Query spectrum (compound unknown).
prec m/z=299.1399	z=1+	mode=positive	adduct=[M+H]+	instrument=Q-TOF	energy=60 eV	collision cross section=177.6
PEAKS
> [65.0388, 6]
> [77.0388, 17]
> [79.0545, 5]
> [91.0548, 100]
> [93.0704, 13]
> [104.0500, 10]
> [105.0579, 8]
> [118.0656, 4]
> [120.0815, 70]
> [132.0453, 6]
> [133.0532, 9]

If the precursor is [M+H]+, then M = 299.1399 - 1.0073 = 298.1326 Da.
Note: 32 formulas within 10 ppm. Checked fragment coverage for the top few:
C10H18N8OS +0.7 ppm, 100%
C14H19FN2O4 -0.9 ppm, 100%
C17H18N2O3 +3.0 ppm, 100%
C12H19ClN6O +5.8 ppm, 100%
Result: C17H18N2O3 (+3.0 ppm, RDBE 10). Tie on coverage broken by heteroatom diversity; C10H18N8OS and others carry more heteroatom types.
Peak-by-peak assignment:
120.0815 C8H10N+, loss of C9H9NO3
104.0500 C7H6N+, loss of C10H13NO3
93.0704 C7H9+, loss of C10H10N2O3
91.0548 C7H7+, loss of C10H12N2O3
77.0388 C6H5+, loss of C11H14N2O3; phenyl
With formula C17H18N2O3, the structure that explains the spectrum is CC(=O)Nc1ccc(OC(=O)N(C)c2ccc(C)cc2)cc1.
